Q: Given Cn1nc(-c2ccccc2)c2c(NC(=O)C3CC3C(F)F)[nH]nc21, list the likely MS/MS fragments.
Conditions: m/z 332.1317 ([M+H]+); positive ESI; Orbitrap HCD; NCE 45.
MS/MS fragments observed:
67.029 = 4
81.045 = 13
91.035 = 3
104.049 = 9
116.050 = 5
119.030 = 3
143.060 = 5
155.060 = 4
170.071 = 40
184.087 = 10
197.082 = 100
198.090 = 15
199.098 = 4
214.109 = 3
224.093 = 11
314.120 = 3
